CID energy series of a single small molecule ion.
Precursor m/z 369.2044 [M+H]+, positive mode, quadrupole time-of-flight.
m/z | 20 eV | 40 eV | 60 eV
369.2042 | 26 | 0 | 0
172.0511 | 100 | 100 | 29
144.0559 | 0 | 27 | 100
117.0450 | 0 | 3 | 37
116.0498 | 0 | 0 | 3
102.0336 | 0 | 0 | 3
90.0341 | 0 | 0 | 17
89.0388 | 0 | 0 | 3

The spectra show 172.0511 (C9H6N3O+) as the strongest signal at low energy, with 144.0559 (C8H6N3+) taking its place at high energy.
{"formula": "C19H24N6O2", "smiles": "CC(C)CN1CC2CN(C(=O)c3ccc(-c4ncn[nH]4)cc3)CCN2C1=O"}
